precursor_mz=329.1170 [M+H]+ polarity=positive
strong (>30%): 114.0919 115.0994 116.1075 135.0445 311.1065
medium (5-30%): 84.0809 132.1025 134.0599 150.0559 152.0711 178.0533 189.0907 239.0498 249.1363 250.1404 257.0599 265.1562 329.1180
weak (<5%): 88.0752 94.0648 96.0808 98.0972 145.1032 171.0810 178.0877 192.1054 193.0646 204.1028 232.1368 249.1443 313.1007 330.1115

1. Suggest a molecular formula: C14H20N2O5S
2. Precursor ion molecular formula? C14H21N2O5S+
3. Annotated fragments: 135.0445 C8H7O2+; 116.1075 C6H14NO+; 115.0994 C6H13NO+
4. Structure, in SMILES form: CC1(C)CN(S(=O)(=O)NCc2cccc(C(=O)O)c2)CCO1
5. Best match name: 3-({[(2,2-dimethylmorpholin-4-yl)sulfonyl]amino}methyl)benzoic acid
6. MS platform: Bruker timsTOF Pro 2
7. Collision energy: 20 eV
8. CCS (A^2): 165.9
